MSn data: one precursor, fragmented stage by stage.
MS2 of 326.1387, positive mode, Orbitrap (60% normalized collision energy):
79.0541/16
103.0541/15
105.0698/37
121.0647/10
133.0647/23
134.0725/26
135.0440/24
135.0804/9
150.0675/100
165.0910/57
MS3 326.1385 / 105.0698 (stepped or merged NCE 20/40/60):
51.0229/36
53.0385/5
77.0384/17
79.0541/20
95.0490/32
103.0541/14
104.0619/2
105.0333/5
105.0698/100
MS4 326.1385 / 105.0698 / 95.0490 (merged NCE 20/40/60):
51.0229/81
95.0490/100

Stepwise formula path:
C19H20NO4+, minus C11H11NO4 gives C8H9+
adduct: [M+H]+
formula: C19H19NO4
smiles: COc1ccc(CCNc2cc(=O)oc3ccccc23)cc1OC
